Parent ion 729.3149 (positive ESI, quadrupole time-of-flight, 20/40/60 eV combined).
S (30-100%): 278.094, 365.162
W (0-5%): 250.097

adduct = [2M+H]+
formula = C20H20N4O3
precursor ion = C40H41N8O6+
groups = amide; benzene ring; pyridine; morpholine; imidazole
name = N-[4-methyl-3-(morpholine-4-carbonyl)phenyl]imidazo[1,2-a]pyridine-3-carboxamide
smiles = Cc1ccc(NC(=O)c2cnc3ccccn23)cc1C(=O)N1CCOCC1
